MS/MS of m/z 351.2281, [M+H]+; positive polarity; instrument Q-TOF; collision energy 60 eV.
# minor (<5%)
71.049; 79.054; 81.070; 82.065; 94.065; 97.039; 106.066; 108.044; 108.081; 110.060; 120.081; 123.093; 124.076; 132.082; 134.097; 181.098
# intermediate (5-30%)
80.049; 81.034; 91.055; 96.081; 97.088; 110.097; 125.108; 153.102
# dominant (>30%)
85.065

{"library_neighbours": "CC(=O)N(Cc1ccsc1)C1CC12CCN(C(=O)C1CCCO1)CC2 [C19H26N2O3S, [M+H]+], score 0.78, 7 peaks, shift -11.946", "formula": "C19H30N2O4", "fragments": "110.097 C7H12N+; 96.081 C6H10N+; 85.065 C5H9O+", "smiles": "COC(C(=O)N1CC2CCCN(C(=O)C(OC)C3CC3)C2C1)C1CC1"}
